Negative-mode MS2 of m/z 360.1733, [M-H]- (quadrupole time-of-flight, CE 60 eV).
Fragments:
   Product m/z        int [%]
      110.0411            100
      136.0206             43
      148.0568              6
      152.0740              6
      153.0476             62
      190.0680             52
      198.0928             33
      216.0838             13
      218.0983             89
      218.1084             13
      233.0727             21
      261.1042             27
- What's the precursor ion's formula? C19H23FN3O3-
- m/z 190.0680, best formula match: C11H9FNO-
- What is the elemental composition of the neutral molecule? C19H24FN3O3
- What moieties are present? amide; benzene ring; pyrrolidine; aryl fluoride
- Proposed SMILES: NC(=O)c1cc(NC(=O)C2CCCCC2C(=O)N2CCCC2)ccc1F
